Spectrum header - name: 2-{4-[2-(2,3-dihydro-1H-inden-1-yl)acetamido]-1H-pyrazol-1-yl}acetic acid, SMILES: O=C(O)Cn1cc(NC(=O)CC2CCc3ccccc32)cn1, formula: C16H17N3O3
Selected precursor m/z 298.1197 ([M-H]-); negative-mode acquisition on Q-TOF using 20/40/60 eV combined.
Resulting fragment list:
96.056	3	C4H6N3-
157.066	8	C11H9O-
174.092	40	C11H12NO-
227.119	16
254.130	100	C15H16N3O-
298.119	20	C16H16N3O3-
CCS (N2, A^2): 172.7
